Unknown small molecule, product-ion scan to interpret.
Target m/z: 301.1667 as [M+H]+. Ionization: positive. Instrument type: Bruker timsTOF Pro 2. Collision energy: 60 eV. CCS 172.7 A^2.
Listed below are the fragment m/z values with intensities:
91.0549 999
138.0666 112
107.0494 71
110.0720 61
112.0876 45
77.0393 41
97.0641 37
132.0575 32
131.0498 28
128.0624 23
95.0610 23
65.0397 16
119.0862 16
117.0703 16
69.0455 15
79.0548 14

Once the [M+H]+ adduct is accounted for, M = 301.1667 - 1.0073 = 300.1594 Da.
Elemental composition C16H20N4O2 (+2.7 ppm, RDBE 9), picked from 25 formulas within 10 ppm.
My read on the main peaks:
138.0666 C6H8N3O+, loss of C10H13NO
112.0876 C5H10N3+, loss of C11H11NO2
110.0720 C5H8N3+, loss of C11H13NO2
107.0494 C7H7O+, loss of C9H14N4O
91.0549 C7H7+, loss of C9H14N4O2; benzyl/tropylium
77.0393 C6H5+, loss of C10H16N4O2; phenyl
Matched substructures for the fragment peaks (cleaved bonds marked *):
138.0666 *C(=O)Nc1cc(C)n(C)n1
112.0876 *Nc1cc(C)n(C)n1
110.0720 *Nc1cc(C)n(C)n1
107.0494 *COc1ccccc1*
Our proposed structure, Cc1cc(NC(=O)NC(C)C2COc3ccccc32)nn1C, matches the formula C16H20N4O2.
